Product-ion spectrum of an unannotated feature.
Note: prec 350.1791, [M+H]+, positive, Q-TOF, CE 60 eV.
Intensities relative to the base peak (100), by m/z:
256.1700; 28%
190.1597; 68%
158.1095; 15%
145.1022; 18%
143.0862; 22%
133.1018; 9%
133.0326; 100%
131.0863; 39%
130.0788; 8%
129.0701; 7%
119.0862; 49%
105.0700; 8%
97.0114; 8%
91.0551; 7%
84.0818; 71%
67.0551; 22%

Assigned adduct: [M+H]+. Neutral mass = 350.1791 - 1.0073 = 349.1718 Da.
Formula: C19H27NO3S, +1.9 ppm, RDBE 7 (one of 39 candidates at 10 ppm).
Diagnostic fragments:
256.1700 C17H22NO+, loss of C2H6O2S
190.1597 C13H20N+, loss of C6H8O3S
133.0326 C5H9O2S+, loss of C14H19NO
131.0863 C10H11+, loss of C9H17NO3S
119.0862 C9H11+, loss of C10H17NO3S
84.0818 C5H10N+, loss of C14H18O3S; tetrahydropyridinium (piperidine type)
67.0551 C5H7+, loss of C14H21NO3S
Answer: 4-[4-(3,5-dimethylphenyl)piperidine-1-carbonyl]-1lambda6-thiane-1,1-dione; C19H27NO3S; Cc1cc(C)cc(C2CCN(C(=O)C3CCS(=O)(=O)CC3)CC2)c1
